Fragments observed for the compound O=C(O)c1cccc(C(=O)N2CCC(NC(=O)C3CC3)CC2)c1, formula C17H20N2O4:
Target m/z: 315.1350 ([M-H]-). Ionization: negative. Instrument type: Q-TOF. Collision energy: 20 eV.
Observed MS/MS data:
315.1367=100% [C17H19N2O4-] 271.1458=92% [C16H19N2O2-] 138.0921=20% [C8H12NO-] 186.0933=12% [C12H12NO-]
Collision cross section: 186.2
